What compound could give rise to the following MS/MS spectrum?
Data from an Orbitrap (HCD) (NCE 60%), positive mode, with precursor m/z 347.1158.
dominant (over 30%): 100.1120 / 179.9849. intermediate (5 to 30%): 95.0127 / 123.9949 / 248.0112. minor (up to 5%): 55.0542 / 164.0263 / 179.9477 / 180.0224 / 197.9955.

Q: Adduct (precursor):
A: [M+H]+
Q: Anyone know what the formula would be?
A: C18H19ClN2O3
Q: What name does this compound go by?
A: N-{4-chloro-2-[(4-methyl-1-piperidinyl)carbonyl]phenyl}-2-furamide
Q: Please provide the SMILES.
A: CC1CCN(C(=O)c2cc(Cl)ccc2NC(=O)c2ccco2)CC1
